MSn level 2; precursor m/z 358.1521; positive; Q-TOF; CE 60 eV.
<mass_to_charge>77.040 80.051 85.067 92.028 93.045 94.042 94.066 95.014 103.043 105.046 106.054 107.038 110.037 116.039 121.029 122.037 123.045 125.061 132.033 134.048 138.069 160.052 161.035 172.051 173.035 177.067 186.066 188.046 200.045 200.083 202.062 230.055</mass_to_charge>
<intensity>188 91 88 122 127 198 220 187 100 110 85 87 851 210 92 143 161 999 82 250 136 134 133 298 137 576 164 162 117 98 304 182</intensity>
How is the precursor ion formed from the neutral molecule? [M+H]+
Formula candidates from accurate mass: C17H19N5O4 (+3.1 ppm), C15H16FN9O (-3.8 ppm), C16H24ClF4NO (-9.6 ppm), C10H24N5O7P (+9.8 ppm); 66 CHNOPSFCl formulas within 10 ppm
Determine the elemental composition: C17H19N5O4
Annotate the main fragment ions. 177.067 C9H9N2O2+; 173.035 C9H5N2O2+; 138.069 C8H10O2+; 134.048 C5H4N5+; 125.061 C7H9O2+; 123.045 C7H7O2+; 116.039 C7H4N2+; 77.040 C6H5+
What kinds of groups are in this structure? methoxy, benzene ring
Canonical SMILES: COc1ccc(-c2noc(-c3cn(CC4(C)COC4)nn3)n2)cc1OC
